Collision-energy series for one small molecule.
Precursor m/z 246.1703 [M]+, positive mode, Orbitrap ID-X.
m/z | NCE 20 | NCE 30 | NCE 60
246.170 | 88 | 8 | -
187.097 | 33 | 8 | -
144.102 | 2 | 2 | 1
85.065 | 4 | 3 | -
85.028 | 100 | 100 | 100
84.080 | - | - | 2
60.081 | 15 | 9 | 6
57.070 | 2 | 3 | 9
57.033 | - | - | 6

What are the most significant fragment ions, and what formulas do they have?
187.097 C9H15O4+; 85.028 C4H5O2+; 60.081 C3H10N+
Predicted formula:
C12H24NO4+
What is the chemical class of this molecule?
Organic nitrogen compounds > Organonitrogen compounds > Quaternary ammonium salts
Which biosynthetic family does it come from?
Fatty acids; Fatty esters; Fatty acyl carnitines
Molecule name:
isovaleryl-l-carnitine
Compound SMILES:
CC(C)CC(=O)OC(CC(=O)O)C[N+](C)(C)C
